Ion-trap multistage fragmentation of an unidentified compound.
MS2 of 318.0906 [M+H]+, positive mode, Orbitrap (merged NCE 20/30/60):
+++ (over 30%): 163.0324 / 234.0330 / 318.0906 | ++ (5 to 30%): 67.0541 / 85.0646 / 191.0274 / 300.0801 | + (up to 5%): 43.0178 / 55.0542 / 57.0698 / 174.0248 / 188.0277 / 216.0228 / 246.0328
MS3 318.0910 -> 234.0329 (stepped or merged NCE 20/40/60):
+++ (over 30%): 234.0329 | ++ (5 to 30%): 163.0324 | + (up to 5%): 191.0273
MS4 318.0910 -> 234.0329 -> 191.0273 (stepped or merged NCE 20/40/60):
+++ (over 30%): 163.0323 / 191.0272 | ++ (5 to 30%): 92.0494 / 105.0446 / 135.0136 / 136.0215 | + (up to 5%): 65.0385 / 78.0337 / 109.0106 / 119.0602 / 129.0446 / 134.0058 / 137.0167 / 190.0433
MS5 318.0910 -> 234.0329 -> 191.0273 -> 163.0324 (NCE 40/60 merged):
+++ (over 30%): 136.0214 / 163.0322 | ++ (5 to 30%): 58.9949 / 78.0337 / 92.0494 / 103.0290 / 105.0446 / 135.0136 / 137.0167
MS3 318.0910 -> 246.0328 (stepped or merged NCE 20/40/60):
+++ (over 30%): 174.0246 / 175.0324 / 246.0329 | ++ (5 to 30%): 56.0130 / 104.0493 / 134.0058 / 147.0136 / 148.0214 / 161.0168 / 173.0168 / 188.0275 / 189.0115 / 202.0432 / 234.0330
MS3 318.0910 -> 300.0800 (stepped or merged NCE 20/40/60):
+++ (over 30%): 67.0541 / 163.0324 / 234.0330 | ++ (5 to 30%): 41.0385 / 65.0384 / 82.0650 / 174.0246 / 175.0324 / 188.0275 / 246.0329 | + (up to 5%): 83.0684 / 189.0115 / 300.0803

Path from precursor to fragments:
C15H16N3O3S+ -(C5H8O)-> C10H8N3O2S+ -(CHNO)-> C9H7N2OS+ -(CO)-> C8H7N2S+
C15H16N3O3S+ -(C4H8O)-> C11H8N3O2S+
C15H16N3O3S+ -(H2O)-> C15H14N3O2S+
What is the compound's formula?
C15H15N3O3S
Write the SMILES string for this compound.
Cn1c(=O)n(CC2CCCO2)c(=O)c2c3cccnc3sc21
